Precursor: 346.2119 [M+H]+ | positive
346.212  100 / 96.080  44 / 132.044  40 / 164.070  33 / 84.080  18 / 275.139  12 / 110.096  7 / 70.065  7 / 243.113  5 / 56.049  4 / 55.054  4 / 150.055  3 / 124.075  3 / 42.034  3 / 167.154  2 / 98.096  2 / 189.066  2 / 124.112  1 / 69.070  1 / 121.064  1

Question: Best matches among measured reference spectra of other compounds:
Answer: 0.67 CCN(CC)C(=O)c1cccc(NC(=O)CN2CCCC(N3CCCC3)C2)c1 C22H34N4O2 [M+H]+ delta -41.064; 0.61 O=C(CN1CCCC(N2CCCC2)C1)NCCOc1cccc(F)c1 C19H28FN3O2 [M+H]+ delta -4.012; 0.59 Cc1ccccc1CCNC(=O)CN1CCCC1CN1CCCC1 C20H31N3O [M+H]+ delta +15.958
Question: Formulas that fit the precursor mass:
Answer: C16H31ClF3NO (0.0 ppm), C9H25F2N9O3 (-0.6 ppm), C19H27N3O3 (-1.8 ppm); 14 CHNOPSFCl formulas within 5 ppm
Question: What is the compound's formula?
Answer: C19H27N3O3
Question: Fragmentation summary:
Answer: 275.139 C15H19N2O3+; 164.070 C9H10NO2+; 132.044 C8H6NO+; 96.080 C6H10N+; 84.080 C5H10N+
Question: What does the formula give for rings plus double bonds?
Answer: 8
Question: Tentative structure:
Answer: COC(=O)c1ccccc1NC(=O)CN1CCC(N2CCCC2)CC1
Question: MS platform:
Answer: Orbitrap ID-X
Question: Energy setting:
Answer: merged NCE 20/45/60
